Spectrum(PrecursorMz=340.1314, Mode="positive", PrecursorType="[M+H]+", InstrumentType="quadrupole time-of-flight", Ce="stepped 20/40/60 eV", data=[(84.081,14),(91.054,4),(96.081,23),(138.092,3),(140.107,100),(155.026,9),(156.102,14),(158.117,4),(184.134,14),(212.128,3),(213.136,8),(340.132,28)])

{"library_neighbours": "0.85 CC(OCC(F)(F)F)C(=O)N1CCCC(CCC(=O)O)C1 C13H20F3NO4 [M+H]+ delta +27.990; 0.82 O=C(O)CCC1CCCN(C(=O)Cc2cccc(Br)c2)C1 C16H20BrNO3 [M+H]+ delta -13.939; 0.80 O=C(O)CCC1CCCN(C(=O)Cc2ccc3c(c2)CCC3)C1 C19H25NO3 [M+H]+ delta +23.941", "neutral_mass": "339.1237", "formula": "C17H22ClNO4", "fragments": "156.102 C8H14NO2+; 140.107 C8H14NO+; 96.081 C6H10N+", "diagnostic_ions": "84.081 = tetrahydropyridinium (piperidine type)", "smiles": "c1ccc(Cl)c(OC(C)C(=O)N2CCCC(CCC(=O)O)C2)c1"}
